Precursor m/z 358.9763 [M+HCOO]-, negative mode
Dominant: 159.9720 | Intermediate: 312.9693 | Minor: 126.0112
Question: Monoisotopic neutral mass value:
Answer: 313.9780
Question: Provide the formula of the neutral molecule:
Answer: C13H9Cl3N2O
Question: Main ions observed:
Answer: 312.9693 C13H8Cl3N2O-; 159.9720 C6H4Cl2N-
Question: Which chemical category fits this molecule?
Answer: Benzenoids > Benzene and substituted derivatives > Halobenzenes
Question: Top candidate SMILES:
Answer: Clc1ccc(NC(=O)Nc2ccc(Cl)cc2)cc1Cl
Question: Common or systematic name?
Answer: Triclocarban
Question: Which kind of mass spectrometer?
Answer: Orbitrap ID-X
Question: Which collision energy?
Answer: 20% (normalized)
